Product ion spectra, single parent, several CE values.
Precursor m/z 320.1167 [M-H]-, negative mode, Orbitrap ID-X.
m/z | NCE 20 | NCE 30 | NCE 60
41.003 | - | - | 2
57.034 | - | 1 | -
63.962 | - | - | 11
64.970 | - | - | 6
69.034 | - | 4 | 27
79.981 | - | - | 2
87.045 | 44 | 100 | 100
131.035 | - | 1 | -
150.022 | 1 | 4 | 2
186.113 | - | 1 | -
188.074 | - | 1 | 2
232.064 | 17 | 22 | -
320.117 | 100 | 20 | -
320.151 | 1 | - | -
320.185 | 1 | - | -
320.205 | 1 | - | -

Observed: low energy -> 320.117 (C13H22NO6S-) base peak; high energy -> 87.045 (C4H7O2-) base peak.
Give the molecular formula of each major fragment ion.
232.064 C9H14NO4S-, 87.045 C4H7O2-, 69.034 C4H5O-, 63.962 O2S-
What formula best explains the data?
C13H23NO6S
Any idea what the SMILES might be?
C1CN(S(=O)(=O)C2CCOC2)CCC1(O)C(C)(C)C(=O)O
